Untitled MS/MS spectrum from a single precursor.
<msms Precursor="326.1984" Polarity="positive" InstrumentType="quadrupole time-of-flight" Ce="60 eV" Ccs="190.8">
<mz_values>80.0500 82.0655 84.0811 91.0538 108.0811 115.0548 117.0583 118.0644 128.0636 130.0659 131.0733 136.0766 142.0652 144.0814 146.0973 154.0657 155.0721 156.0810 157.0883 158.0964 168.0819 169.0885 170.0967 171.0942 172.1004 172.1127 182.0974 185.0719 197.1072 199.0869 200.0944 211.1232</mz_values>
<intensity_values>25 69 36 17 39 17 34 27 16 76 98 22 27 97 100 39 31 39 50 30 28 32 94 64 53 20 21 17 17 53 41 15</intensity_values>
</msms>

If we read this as [M+H]+, the neutral should be 326.1984 - 1.0073 = 325.1911 Da.
Q: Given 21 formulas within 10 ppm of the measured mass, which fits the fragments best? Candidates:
C15H24FN5O2 -0.9 ppm, 79%
C16H28N3O2P -2.4 ppm, 74%
C18H23N5O +2.7 ppm, 95%
Given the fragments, C18H23N5O is the most plausible formula (+2.7 ppm; RDBE 10).
My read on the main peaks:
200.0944 C10H10N5+, loss of C8H14O
144.0814 C10H10N+, loss of C8H14N4O
131.0733 C9H9N+, loss of C9H15N4O
130.0659 C9H8N+, loss of C9H16N4O
117.0583 C8H7N+, loss of C10H17N4O
84.0811 C5H10N+, loss of C13H14N4O; tetrahydropyridinium (piperidine type)
82.0655 C5H8N+, loss of C13H16N4O
Annotation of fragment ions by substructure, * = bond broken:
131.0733 *N1CCc2c(C)cccc21
130.0659 *N1CCc2c(C)cccc21
117.0583 *c1cccc2c1CCN2*
84.0811 *C1CCNCC1
The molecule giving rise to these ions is Cc1cccc2c1CCN2C(=O)c1nnn(C2CCNCC2)c1C (C18H23N5O).
Positional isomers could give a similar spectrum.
